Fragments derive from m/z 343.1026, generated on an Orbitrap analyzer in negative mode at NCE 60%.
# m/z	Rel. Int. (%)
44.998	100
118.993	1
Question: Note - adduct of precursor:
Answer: [M+HCOO]-
Question: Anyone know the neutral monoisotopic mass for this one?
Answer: 298.1041
Question: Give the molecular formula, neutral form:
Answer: C13H13F3N4O
Question: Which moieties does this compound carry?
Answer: amide; benzene ring; trifluoromethyl
Question: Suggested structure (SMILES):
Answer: CCC(=O)NCc1cn(-c2cccc(C(F)(F)F)c2)nn1
